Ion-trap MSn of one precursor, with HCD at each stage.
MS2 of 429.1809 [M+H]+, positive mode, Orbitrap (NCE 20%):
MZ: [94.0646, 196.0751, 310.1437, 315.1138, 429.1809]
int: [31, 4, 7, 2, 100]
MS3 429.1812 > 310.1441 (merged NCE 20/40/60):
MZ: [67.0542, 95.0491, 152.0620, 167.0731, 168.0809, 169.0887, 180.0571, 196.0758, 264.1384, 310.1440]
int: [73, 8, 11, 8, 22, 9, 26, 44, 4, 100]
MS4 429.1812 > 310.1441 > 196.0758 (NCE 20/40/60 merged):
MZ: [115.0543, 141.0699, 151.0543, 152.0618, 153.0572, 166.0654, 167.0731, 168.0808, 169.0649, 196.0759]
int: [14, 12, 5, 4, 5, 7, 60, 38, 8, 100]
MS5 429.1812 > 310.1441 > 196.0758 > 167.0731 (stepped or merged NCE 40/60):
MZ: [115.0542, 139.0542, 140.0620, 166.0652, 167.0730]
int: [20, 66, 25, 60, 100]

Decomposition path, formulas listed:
C26H25N2O4+ -(C7H5NO)-> C19H20NO3+ -(C6H10O2)-> C13H10NO+ -(CHO)-> C12H9N+
{"formula": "C26H24N2O4", "class": "Carbonyl compounds", "smiles": "O=C(Nc1ccccc1)Nc1ccc(-c2ccc(C(=O)C3CCCC3C(=O)O)cc2)cc1"}
